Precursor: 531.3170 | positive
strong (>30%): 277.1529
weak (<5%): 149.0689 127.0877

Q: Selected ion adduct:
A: [2M+Na]+
Q: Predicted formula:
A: C13H22N2O3
Q: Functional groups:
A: ester; urea; pyrrolidine
Q: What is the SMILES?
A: C1CC(COC(=O)CC2CCCC2)N(C(N)=O)C1
Q: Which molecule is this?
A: (1-carbamoylpyrrolidin-2-yl)methyl 2-cyclopentylacetate
Q: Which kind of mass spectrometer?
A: Bruker timsTOF Pro 2
Q: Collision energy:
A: 40 eV
Q: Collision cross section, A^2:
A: 229.3
